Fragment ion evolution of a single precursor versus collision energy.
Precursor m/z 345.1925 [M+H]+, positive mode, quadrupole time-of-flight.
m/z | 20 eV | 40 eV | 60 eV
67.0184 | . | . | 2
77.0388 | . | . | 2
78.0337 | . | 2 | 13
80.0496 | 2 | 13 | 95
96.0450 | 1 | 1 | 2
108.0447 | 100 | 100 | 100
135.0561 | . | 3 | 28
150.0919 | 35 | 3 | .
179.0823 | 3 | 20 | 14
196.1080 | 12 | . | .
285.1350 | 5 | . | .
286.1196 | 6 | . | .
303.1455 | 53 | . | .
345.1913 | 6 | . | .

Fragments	303.1455 C15H19N4O3+; 196.1080 C9H14N3O2+; 179.0823 C9H11N2O2+; 150.0919 C9H12NO+; 135.0561 C7H7N2O+; 108.0447 C6H6NO+; 80.0496 C5H6N+; 78.0337 C5H4N+
Formula	C18H24N4O3
Smiles	CC(C)Oc1ncccc1CNC(=O)c1n[nH]c2c1CC(C)OC2C
